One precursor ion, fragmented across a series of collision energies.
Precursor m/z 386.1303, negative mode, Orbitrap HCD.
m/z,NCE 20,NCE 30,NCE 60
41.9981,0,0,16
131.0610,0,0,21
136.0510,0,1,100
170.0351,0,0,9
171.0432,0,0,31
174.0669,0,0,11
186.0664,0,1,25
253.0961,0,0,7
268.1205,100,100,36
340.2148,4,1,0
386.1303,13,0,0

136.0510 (C6H6N3O-) becomes the base peak at high energy, while 268.1205 (C14H14N5O-) holds that role at low energy.
Q: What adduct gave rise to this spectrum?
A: [M-H]-
Q: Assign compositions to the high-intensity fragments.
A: 268.1205 C14H14N5O-; 136.0510 C6H6N3O-; 131.0610 C8H7N2-; 41.9981 CNO-
Q: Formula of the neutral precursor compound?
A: C18H21N5O3S
Q: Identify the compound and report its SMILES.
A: Cc1nn(C2CCS(=O)(=O)C2)c(C)c1NC(=O)c1ccc2c(c1)ncn2C
